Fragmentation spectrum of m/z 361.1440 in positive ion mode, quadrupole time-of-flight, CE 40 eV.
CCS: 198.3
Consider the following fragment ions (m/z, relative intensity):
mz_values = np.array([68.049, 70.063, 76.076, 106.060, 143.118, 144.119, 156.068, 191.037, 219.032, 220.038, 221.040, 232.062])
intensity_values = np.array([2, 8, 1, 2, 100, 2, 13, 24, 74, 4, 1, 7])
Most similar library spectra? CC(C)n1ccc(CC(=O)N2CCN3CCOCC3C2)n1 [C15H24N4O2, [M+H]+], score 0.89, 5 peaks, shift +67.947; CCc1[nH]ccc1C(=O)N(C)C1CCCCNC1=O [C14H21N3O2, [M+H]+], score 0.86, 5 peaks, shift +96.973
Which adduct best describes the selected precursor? [M+H]+
Monoisotopic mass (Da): 360.1353
Formula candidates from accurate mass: C21H22F2OS (+2.2 ppm), C18H21ClN4O2 (+3.9 ppm), C12H21F4N4O2P (+8.0 ppm); 89 CHNOPSFCl formulas within 10 ppm
Empirical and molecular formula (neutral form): C18H21ClN4O2
What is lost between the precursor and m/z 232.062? C6H11NO2
Which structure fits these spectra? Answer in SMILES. Cc1[nH]c(-c2cccc(Cl)c2)nc1C(=O)N1CC2OCCN(C)C2C1
Which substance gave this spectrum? 4-[(4aS,7aR)-4-methyl-octahydropyrrolo[3,4-b][1,4]oxazine-6-carbonyl]-2-(3-chlorophenyl)-5-methyl-1H-imidazole
